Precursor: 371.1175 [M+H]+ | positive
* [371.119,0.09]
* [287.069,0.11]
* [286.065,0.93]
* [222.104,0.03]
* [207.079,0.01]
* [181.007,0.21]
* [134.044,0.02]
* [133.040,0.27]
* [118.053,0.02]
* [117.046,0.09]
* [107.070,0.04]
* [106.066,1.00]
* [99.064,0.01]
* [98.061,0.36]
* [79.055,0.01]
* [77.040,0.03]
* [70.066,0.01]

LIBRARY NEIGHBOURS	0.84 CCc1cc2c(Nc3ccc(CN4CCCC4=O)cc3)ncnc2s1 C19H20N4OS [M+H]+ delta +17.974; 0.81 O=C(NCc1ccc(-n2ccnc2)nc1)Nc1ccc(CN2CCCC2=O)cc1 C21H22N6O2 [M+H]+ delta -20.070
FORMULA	C18H18N4O3S
SMILES	c1cnc2[nH]cc(S(=O)(=O)Nc3ccc(CN4CCCC4=O)cc3)c2c1
INSTRUMENT	Bruker timsTOF Pro 2
COLLISION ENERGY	stepped 20/40/60 eV
CCS	177.7
